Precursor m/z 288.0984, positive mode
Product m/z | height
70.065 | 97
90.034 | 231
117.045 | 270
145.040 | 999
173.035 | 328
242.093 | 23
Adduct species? [M+H]+. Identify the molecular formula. C14H13N3O4. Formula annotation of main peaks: 173.035 C9H5N2O2+; 145.040 C8H5N2O+; 117.045 C7H5N2+; 70.065 C4H8N+. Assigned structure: O=C(O)C1CCCN1C(=O)c1n[nH]c(=O)c2ccccc12. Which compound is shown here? 1-(4-oxo-3,4-dihydrophthalazine-1-carbonyl)pyrrolidine-2-carboxylic acid. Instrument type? Bruker timsTOF Pro 2. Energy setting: 40 eV. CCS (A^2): 160.5.
